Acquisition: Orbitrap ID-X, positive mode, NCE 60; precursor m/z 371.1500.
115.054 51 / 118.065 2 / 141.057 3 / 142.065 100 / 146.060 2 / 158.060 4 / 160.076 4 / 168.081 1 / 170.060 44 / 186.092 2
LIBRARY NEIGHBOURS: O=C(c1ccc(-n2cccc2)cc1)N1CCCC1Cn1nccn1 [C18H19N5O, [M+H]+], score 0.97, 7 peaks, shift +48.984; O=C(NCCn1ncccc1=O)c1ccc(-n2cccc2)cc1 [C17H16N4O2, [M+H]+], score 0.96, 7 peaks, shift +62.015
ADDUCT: [M+H]+
FORMULA: C22H18N4O2
PRECURSOR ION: C22H19N4O2+
GROUPS: amide, benzene ring
SMILES: c1cc(-c2ccccc2NC(=O)c2ccc(-n3cccc3)cc2)nn(C)c1=O
